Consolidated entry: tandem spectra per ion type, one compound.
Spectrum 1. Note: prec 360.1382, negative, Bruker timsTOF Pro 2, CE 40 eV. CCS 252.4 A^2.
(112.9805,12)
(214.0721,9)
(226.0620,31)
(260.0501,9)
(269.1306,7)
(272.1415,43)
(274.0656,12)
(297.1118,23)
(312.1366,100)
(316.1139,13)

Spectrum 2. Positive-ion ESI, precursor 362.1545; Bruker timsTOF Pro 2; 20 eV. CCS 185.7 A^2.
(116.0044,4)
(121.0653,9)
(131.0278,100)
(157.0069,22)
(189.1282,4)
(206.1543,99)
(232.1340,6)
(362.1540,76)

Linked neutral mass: 361.1455 from 360.1382 as [M-H]-, 361.1472 from 362.1545 as [M+H]+
formula: C18H23N3O3S
fragments: from the [M-H]- precursor, 316.1139 C16H18N3O2S-, 274.0656 C13H12N3O2S-, 260.0501 C12H10N3O2S-, 112.9805 C3HN2OS-
smiles: O(C)c1cnc(NC(=O)N2CCCCCC2c2ccc(OC)cc2)s1
name: N-(5-methoxy-1,3-thiazol-2-yl)-2-(4-methoxyphenyl)azepane-1-carboxamide
